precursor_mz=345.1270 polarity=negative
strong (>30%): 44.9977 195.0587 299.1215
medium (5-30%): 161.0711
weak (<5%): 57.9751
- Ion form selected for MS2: [M+HCOO]-
- Formula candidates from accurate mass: C10H17FN8S (+2.4 ppm), C17H20N2OS (-2.8 ppm), C9H22ClFN6S (-3.7 ppm), C12H23F2O4P (-4.7 ppm); 19 CHNOPSFCl formulas within 5 ppm
- What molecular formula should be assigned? C17H20N2OS
- Which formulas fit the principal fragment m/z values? 299.1215 C17H19N2OS-; 195.0587 C9H11N2OS-
- Which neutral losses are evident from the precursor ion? CH2O2 (formic acid from the adduct) to 299.1215
- Give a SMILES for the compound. COc1ccccc1CNC(=S)NCCc1ccccc1
- Instrument: Orbitrap ID-X
- Energy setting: stepped or merged NCE 15/20/60
